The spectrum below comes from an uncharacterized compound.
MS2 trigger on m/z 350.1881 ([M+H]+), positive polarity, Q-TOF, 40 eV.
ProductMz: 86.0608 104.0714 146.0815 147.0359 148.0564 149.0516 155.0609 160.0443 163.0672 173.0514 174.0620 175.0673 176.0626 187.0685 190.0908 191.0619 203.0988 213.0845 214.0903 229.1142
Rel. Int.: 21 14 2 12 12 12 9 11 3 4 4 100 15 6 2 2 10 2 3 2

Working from [M+H]+: M = 350.1881 - 1.0073 = 349.1808 Da.
Formula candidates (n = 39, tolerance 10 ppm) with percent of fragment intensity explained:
C18H24FN3O3 +1.9 ppm, 98%
C18H27N3O2S -4.5 ppm, 97%
C13H27N5O4S +7.0 ppm, 99%
C14H20FN9O +9.6 ppm, 98%
The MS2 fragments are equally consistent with C18H24FN3O3 and with C13H27N5O4S; C18H24FN3O3 is the formula (+1.9 ppm, RDBE 8).
Proposed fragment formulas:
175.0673 C10H8FN2+, loss of C8H17NO3
160.0443 C9H5FN2+, loss of C9H20NO3
149.0516 C8H6FN2+, loss of C10H19NO3
148.0564 C9H7FN+, loss of C9H18N2O3
147.0359 C8H4FN2+, loss of C10H21NO3
104.0714 C4H10NO2+, loss of C14H15FN2O
86.0608 C4H8NO+, loss of C14H17FN2O2
The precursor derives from 2-{[4-(2-cyano-4-fluorophenyl)-6,6-dimethylmorpholin-2-yl]methoxy}-N,N-dimethylacetamide (C18H24FN3O3), SMILES CN(C)C(=O)COCC1CN(c2ccc(F)cc2C#N)CC(C)(C)O1.
